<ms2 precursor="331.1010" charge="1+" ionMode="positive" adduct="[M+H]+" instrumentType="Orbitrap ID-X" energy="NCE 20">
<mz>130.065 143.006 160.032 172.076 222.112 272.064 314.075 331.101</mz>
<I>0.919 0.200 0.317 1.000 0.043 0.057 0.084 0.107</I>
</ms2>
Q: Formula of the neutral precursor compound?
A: C18H16ClFN2O
Q: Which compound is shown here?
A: N-[(3-CHLORO-4-FLUOROPHENYL)METHYL]-3-(1H-INDOL-5-YL)PROPANAMIDE
Q: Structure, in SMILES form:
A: O=C(CCc1ccc2[nH]ccc2c1)NCc1ccc(F)c(Cl)c1
